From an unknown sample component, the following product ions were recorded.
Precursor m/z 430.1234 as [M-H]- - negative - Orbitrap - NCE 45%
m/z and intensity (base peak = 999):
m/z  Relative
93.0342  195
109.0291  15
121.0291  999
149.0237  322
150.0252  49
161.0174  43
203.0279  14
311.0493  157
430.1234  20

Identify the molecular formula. C24H21N3O3S
Which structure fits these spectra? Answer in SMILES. N#Cc1c(NC(=O)C2COc3ccccc3O2)sc2c1CCN(Cc1ccccc1)C2
